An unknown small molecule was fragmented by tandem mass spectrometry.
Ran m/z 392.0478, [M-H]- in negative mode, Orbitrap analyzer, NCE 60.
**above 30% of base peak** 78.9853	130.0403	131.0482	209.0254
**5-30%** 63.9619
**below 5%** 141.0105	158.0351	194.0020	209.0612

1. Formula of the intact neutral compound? C17H16ClN3O4S
2. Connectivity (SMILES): Cc1cc(Cl)ccc1OCc1nc(-c2ccc(NS(C)(=O)=O)cc2)no1
